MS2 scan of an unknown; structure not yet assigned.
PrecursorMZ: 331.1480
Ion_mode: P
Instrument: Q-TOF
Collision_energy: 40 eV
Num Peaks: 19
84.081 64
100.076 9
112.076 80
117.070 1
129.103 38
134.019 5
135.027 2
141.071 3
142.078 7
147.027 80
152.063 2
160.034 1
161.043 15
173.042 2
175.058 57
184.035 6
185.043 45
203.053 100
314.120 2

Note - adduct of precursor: [M+H]+. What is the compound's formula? C18H22N2O2S. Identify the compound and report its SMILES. c1(CCCC(=O)N2CCCC(C(N)=O)C2)csc2ccccc12.
